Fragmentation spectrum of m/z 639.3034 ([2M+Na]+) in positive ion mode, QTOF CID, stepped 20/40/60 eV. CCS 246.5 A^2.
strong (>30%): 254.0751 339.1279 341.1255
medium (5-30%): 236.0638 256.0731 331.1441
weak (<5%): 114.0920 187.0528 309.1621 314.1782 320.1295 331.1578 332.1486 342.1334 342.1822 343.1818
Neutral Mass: 308.1558
Formula: C16H24N2O2S
Smiles: CC(=O)NCCN(Cc1ccc(C)s1)C(=O)C1(C)CCC1
